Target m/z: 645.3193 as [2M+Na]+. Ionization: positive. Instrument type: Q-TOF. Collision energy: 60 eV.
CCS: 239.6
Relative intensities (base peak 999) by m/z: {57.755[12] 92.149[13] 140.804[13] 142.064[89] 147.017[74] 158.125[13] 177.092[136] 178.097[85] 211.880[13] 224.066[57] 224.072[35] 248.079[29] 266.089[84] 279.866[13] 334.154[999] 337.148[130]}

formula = C15H22FN3O3
fragments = 334.154 C15H22FN3NaO3+; 178.097 C9H12N3O+; 147.017 C5H4N2NaO2+
name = 3-(3-cyclopentyl-1,2,4-oxadiazol-5-yl)-1-[(2S,4S)-4-fluoro-2-(hydroxymethyl)pyrrolidin-1-yl]propan-1-one
smiles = O=C(CCc1nc(C2CCCC2)no1)N1CC(F)CC1CO
